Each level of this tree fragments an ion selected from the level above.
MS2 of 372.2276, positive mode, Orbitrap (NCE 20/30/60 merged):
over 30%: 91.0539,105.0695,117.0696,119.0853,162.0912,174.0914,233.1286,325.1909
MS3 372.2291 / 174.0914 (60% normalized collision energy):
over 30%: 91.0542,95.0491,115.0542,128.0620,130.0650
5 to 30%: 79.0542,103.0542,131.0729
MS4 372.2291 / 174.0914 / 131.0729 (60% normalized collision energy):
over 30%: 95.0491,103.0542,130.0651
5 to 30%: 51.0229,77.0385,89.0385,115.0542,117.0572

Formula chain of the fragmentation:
C21H30N3O3+, minus C10H18N2O2 gives C11H12NO+, minus C2H3O gives C9H9N+
Adduct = [M+H]+
Formula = C21H29N3O3
Smiles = N(CCc1ccccc1)C(=O)C12CC(CNC(C)=O)(C1)OC21CCNCC1
